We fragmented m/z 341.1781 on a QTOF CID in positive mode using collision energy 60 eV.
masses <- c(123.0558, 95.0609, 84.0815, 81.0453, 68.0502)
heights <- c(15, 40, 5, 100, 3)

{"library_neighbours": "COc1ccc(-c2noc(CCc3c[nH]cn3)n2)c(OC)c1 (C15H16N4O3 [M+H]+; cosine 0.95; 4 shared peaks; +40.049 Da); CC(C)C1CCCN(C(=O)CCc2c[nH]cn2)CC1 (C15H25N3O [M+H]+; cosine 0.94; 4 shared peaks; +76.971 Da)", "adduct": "[M+H]+", "neutral_mass": "340.1699", "formula": "C19H21FN4O", "diagnostic_ions": "84.0815 = tetrahydropyridinium (piperidine type)", "smiles": "C1(c2c[nH]c3cc(F)ccc23)CCN(C(=O)CCc2c[nH]cn2)CC1"}
